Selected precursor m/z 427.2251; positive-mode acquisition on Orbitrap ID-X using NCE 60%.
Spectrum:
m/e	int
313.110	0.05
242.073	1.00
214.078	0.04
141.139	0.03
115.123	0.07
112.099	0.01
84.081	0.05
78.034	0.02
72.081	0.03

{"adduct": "[M+H]+", "formula": "C22H27FN6O2", "smiles": "CCN1CCN(CCNC(=O)Cn2c(=O)n(-c3ccc(F)cc3)c3ncccc32)CC1", "name": "N-[2-(4-ETHYLPIPERAZIN-1-YL)ETHYL]-2-[3-(4-FLUOROPHENYL)-2-OXO-1H,2H,3H-IMIDAZO[4,5-B]PYRIDIN-1-YL]ACETAMIDE"}
